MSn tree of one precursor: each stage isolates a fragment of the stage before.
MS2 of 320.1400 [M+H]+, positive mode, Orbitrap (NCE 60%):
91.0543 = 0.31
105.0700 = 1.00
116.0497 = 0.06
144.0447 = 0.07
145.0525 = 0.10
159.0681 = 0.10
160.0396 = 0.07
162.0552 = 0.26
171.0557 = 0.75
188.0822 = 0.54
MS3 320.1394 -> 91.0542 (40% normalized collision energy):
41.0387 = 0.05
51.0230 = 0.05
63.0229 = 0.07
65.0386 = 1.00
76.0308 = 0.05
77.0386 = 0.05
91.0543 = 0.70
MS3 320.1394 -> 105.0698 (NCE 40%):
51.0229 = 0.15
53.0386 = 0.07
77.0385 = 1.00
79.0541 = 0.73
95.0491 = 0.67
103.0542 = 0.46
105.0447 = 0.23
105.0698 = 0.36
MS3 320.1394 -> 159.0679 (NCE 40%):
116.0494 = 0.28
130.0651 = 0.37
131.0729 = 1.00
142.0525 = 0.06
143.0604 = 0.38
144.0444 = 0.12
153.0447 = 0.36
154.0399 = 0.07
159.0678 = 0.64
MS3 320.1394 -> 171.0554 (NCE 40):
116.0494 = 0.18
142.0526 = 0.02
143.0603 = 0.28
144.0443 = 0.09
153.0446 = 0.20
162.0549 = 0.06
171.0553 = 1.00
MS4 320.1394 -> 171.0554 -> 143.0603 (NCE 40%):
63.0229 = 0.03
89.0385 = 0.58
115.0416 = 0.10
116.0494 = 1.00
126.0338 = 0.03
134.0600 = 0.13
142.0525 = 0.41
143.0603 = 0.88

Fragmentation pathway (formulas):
C19H18N3O2+ -(C12H11N3O2)-> C7H7+
C19H18N3O2+ -(C11H9N3O2)-> C8H9+
C19H18N3O2+ -(C9H9N2O)-> C10H9NO+
C19H18N3O2+ -(C9H11NO)-> C10H7N2O+ -(CO)-> C9H7N2+
Molecular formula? C19H17N3O2
Please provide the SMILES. O=C(CCc1ccccc1)NN=Cc1ccc2cccc(O)c2n1
